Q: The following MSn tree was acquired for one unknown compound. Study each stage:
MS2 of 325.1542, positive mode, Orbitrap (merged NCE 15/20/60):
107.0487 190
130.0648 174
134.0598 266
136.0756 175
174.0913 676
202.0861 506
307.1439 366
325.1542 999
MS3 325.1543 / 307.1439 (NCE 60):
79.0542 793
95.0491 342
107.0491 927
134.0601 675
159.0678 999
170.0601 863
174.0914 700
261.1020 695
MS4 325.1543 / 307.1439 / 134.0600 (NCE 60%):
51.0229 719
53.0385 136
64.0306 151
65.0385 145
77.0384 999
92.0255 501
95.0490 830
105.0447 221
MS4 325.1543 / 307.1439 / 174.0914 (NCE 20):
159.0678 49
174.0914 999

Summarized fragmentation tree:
C19H21N2O3+, minus H2O gives C19H19N2O2+, minus C11H11NO gives C8H8NO+
C19H21N2O3+, minus H2O gives C19H19N2O2+, minus C8H7NO gives C11H12NO+
Adduct	[M+H]+
Formula	C19H20N2O3
Smiles	COc1ccccc1NC1C=CC(=O)C1Nc1ccccc1OC
Name	4,5-bis(2-methoxyanilino)-2-cyclopenten-1-one
